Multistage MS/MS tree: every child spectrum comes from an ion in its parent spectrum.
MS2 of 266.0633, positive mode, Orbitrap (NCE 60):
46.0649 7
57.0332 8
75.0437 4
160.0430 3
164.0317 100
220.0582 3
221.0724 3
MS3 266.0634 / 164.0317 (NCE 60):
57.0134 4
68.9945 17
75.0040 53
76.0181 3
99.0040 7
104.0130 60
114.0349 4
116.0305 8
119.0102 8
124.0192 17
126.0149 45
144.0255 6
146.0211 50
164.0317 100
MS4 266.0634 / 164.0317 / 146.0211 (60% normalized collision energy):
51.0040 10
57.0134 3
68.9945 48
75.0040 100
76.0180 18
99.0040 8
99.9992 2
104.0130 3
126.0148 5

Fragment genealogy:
C10H11F3NO4+, minus C4H6O3 gives C6H5F3NO+, minus H2O gives C6H3F3N+
Question: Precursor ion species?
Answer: [M+H]+
Question: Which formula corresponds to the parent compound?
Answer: C10H10F3NO4
Question: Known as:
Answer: 2-hydroxy-2-methyl-3-[2-oxo-5-(trifluoromethyl)-1,2-dihydropyridin-1-yl]propanoic acid
Question: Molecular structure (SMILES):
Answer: CC(O)(Cn1cc(C(F)(F)F)ccc1=O)C(=O)O
